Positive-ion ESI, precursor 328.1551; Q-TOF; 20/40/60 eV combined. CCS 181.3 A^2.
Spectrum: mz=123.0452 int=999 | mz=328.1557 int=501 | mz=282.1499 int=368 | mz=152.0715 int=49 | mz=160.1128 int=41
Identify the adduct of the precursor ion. [M+H]+. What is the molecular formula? C19H21NO4. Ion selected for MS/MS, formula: C19H22NO4+. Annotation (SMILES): Cc1cc(C(=O)N2CCC(C(=O)O)(c3ccccc3)CC2)oc1C.
